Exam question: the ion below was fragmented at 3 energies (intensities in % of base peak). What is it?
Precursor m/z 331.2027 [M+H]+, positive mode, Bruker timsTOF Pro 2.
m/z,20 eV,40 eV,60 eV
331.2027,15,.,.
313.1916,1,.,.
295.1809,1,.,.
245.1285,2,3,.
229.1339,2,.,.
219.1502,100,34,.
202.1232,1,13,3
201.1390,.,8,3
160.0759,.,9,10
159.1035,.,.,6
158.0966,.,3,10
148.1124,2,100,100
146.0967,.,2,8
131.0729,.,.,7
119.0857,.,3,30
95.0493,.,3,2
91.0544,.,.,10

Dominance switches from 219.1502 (C13H19N2O+) to 148.1124 (C10H14N+) across the collision energy range.
1. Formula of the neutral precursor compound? C19H26N2O3
2. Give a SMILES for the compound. Cc1cc(C)c(N2CCC(NC(=O)C3(O)CCCC3)C2=O)c(C)c1
